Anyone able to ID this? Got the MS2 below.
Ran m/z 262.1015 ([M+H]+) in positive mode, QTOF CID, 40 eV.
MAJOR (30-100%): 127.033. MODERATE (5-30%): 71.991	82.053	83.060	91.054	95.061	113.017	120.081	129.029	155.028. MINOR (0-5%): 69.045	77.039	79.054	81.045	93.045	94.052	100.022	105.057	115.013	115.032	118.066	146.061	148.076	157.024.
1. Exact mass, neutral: 261.0936
2. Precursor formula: C13H16N3OS+
3. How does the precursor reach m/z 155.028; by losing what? C7H9N
4. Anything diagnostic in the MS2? 77.039 = phenyl
5. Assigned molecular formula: C13H15N3OS
6. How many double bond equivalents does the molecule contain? 8
7. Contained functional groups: amide, thioether, benzene ring, imidazole
8. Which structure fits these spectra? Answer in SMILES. C(=O)(CSc1nccn1C)N(C)c1ccccc1
9. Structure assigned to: N-methyl-2-[(1-methyl-1H-imidazol-2-yl)sulfanyl]-N-phenylacetamide
